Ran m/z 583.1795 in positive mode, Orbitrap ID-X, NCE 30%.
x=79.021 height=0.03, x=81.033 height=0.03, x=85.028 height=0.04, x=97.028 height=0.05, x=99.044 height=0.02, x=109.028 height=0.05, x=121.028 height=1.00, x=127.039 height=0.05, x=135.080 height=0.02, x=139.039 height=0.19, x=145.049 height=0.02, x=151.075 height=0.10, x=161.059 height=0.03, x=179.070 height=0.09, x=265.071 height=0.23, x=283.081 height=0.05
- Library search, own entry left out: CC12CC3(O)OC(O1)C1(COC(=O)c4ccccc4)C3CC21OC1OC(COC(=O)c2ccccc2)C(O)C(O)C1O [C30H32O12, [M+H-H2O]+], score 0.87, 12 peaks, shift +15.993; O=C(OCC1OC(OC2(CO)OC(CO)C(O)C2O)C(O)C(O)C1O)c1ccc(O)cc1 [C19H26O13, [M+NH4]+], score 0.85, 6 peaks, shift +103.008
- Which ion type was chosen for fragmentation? [M+H-H2O]+
- Identify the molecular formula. C30H32O13
- Annotated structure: CC12CC3(O)OC(O1)C1(COC(=O)c4ccccc4)C3CC21OC1OC(COC(=O)c2ccc(O)cc2)C(O)C(O)C1O
- What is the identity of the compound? mudanpioside C
- Exam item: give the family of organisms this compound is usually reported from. Paeoniaceae
